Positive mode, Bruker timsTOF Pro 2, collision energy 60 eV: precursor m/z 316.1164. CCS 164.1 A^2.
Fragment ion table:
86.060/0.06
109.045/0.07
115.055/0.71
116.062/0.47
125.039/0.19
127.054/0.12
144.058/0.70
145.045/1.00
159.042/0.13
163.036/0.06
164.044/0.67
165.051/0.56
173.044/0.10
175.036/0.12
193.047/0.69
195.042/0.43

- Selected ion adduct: [M+H]+
- Give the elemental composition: C15H16F3NO3
- Give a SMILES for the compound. O=C(O)CCCNC(=O)C1CC1c1ccccc1C(F)(F)F
